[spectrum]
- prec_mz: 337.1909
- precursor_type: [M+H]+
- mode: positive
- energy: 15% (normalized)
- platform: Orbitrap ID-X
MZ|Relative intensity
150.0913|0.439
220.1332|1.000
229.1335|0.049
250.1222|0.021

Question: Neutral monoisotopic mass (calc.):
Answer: 336.1838
Question: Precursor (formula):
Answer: C21H25N2O2+
Question: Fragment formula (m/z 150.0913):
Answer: C9H12NO+
Question: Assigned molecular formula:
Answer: C21H24N2O2
Question: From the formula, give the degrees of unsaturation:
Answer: 11
Question: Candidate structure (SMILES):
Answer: COc1ccc(C(CNC(=O)C(C)C)c2c[nH]c3ccccc23)cc1
